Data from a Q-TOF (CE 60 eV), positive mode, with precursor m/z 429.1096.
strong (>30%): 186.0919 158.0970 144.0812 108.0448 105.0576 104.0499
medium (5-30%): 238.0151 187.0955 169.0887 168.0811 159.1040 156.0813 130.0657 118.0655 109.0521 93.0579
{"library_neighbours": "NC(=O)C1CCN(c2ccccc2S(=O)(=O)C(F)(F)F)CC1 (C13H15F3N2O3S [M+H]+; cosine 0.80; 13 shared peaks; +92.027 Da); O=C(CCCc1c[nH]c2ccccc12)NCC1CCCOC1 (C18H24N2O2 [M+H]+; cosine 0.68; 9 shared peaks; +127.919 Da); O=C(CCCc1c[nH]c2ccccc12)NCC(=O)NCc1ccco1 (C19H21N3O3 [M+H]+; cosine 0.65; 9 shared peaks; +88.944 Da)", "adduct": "[M+H]+", "neutral_mass": "428.1018", "formula": "C19H19F3N2O4S", "precursor_ion": "C19H20F3N2O4S+", "fragments": "158.0970 C11H12N+; 144.0812 C10H10N+; 108.0448 C6H6NO+", "name": "N-(4-hydroxyphenyl)-1-(2-trifluoromethanesulfonylphenyl)piperidine-4-carboxamide", "smiles": "O=C(Nc1ccc(O)cc1)C1CCN(c2ccccc2S(=O)(=O)C(F)(F)F)CC1"}
